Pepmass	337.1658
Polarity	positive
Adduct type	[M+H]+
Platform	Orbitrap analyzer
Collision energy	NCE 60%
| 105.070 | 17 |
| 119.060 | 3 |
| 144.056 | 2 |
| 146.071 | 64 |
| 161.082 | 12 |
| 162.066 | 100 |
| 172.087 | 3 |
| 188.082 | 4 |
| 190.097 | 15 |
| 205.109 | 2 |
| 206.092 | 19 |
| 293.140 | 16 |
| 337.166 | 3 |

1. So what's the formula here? C19H20N4O2
2. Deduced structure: c1cc(C)ccc1Cc1nc(-c2ccnc(N3CCOCC3)c2)no1
3. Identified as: 4-(4-{5-[(4-METHYLPHENYL)METHYL]-1,2,4-OXADIAZOL-3-YL}PYRIDIN-2-YL)MORPHOLINE
